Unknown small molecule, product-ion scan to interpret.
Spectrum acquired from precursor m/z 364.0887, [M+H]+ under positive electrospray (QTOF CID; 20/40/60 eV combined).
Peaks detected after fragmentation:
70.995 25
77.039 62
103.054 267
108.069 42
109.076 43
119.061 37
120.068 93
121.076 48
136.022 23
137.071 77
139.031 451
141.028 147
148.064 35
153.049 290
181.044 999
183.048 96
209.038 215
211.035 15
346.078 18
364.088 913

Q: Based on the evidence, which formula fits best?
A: C17H18ClN3O2S
Q: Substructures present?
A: amide; lactam; benzene ring; thiazole; aryl chloride
Q: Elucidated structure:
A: O=C(Cc1csc(N2CCCC2=O)n1)NCCc1ccc(Cl)cc1
